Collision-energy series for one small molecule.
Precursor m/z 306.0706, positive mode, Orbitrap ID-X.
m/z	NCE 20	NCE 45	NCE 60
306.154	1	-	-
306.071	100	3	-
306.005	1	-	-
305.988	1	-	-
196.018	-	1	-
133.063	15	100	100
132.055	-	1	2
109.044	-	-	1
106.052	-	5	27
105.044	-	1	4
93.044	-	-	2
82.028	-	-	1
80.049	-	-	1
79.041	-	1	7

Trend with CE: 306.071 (C14H13FN3O2S+) dominant early, 133.063 (C7H7N3+) dominant late.
Q: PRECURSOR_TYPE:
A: [M+H]+
Q: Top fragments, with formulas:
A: 133.063 C7H7N3+
Q: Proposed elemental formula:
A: C14H12FN3O2S
Q: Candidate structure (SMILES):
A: Cc1cc(F)ccc1S(=O)(=O)Nc1ccn2nccc2c1
